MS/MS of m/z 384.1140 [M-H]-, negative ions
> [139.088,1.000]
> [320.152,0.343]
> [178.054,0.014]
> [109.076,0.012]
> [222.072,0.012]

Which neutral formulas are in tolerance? C18H19N5O3S (+1.1 ppm), C12H20N9O2PS (+3.8 ppm), C12H21F2N5O5S (-4.9 ppm); 121 CHNOPSFCl formulas within 10 ppm. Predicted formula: C18H19N5O3S. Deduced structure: S1(=O)(=O)c2cccc3cccc(c23)N1Cc1nnnn1CC1CCOCC1. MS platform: Bruker timsTOF Pro 2. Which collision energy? 20 eV. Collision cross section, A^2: 185.0.
